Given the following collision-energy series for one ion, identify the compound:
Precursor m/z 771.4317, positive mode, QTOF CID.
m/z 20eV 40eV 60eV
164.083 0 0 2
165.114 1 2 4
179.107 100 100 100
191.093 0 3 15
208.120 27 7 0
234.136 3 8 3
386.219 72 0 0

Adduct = [2M+H]+
Fragments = 386.219 C20H28N5O3+; 208.120 C9H14N5O+; 191.093 C9H11N4O+; 179.107 C11H15O2+
Formula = C20H27N5O3
Name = N-[1-(3,4-dimethoxy-2-methylphenyl)ethyl]-4-(pyrimidin-2-yl)piperazine-1-carboxamide
Smiles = COc1ccc(C(C)NC(=O)N2CCN(c3ncccn3)CC2)c(C)c1OC
